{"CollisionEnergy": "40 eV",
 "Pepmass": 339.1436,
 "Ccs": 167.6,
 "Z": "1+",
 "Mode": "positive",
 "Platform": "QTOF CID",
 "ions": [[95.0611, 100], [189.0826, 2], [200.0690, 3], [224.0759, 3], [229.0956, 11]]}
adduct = [M+H]+
neutral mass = 338.1354
formula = C16H17F3N4O
precursor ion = C16H18F3N4O+
fragments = 229.0956 C11H12F3N2+
smiles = Cn1ccnc1CN1CCNC(=O)C1c1ccccc1C(F)(F)F
name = 4-[(1-methyl-1H-imidazol-2-yl)methyl]-3-[2-(trifluoromethyl)phenyl]piperazin-2-one
